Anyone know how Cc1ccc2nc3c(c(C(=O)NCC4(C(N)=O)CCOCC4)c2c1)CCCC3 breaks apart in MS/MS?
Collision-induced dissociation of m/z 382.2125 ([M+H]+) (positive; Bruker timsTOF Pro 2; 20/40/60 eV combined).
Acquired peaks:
mz_values = { 382.2131, 224.1073, 196.1125, 197.1197, 253.1338, 181.0890, 365.1864 };
intensity_values = { 1.00, 0.45, 0.33, 0.29, 0.27, 0.05, 0.05 };
